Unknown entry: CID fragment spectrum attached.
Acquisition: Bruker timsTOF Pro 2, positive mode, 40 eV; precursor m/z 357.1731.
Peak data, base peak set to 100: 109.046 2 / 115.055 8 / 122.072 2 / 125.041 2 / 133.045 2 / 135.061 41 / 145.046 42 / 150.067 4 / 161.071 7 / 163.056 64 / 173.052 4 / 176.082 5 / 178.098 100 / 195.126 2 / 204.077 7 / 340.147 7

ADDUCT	[M+H]+
FORMULA	C19H21FN4O2
NAME	rac-2-{1-[(1R,2R)-2-(2-fluorophenyl)cyclopropanecarbonyl]piperidin-4-yl}-1H-imidazole-4-carboxamide
SMILES	NC(=O)c1c[nH]c(C2CCN(C(=O)C3CC3c3ccccc3F)CC2)n1
